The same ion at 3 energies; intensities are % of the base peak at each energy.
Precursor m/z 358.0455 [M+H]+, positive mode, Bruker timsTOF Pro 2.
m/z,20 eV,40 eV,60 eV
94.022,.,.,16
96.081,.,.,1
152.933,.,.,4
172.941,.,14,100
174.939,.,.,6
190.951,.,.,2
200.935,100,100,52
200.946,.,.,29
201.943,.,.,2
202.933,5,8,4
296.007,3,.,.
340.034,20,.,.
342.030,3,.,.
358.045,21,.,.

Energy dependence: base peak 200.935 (C7H3BrFO+) at low CE -> 172.941 (C6H3BrF+) at high CE.
- Assign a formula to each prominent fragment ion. 340.034 C15H16BrFNO2+; 200.935 C7H3BrFO+; 172.941 C6H3BrF+; 94.022 C6H3F+
- Give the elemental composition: C15H17BrFNO3
- Structural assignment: c1cc(Br)c(F)cc1C(=O)N1CCCC(CCC(=O)O)C1
